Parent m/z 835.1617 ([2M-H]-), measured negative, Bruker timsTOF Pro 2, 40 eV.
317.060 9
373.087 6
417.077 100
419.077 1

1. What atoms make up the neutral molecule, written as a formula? C19H18N2O7S
2. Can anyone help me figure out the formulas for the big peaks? 317.060 C15H13N2O4S-
3. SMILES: O=C(O)C1CC(=O)N(c2ccc(S(=O)(=O)Nc3ccc4c(c3)OCCO4)cc2)C1
